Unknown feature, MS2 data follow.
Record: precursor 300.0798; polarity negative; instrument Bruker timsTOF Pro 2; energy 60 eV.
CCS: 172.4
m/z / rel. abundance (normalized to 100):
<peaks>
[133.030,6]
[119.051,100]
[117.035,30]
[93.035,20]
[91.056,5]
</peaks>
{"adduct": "[M-H]-", "formula": "C17H16ClNO2", "smiles": "c1(Cl)ccc(C)c(CNC(=O)C2COc3ccccc32)c1"}
